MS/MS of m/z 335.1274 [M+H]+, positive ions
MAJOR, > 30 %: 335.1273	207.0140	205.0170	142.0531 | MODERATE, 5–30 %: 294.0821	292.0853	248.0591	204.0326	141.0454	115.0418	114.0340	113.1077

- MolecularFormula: C16H19ClN4O2
- Can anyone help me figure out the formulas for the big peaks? 292.0853 C14H15ClN3O2+; 248.0591 C12H11ClN3O+; 205.0170 C10H6ClN2O+; 204.0326 C10H7ClN3+; 142.0531 C9H6N2+; 141.0454 C9H5N2+; 113.1077 C6H13N2+
- What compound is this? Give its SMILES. c1cc(C(=O)N2CCN(CCO)CC2)nn1-c1ccccc1Cl
- Proper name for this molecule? 2-{4-[1-(2-chlorophenyl)-1H-pyrazole-3-carbonyl]piperazin-1-yl}ethan-1-ol
- Instrument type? Bruker timsTOF Pro 2
- Collision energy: 20/40/60 eV combined
- Collision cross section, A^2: 182.6
